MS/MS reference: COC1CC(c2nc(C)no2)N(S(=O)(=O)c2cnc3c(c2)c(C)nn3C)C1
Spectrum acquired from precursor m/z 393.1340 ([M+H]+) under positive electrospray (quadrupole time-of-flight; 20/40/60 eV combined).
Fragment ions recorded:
s, >30%: 146.0718 210.0337 309.1023. m, 5-30%: 119.0608 134.0721 162.0667 174.0781 393.1350. w, <5%: 92.0501 105.0454 131.0482.
CCS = 185.9
